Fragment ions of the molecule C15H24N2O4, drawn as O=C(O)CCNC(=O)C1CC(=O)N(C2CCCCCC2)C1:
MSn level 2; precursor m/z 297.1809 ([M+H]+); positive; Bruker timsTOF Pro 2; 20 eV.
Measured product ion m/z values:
strong (>30%): 201.088 183.077 297.181 154.051
medium (5-30%): 126.128 172.062
